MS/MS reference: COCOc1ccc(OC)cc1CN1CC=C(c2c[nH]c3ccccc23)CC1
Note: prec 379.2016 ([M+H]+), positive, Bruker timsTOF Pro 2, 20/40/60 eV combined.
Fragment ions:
(121.0657,26)  (137.0605,14)  (149.0605,17)  (151.0760,38)  (178.0870,28)
(181.0869,94)  (210.1134,100)  (379.2028,13)
Collision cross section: 193.2
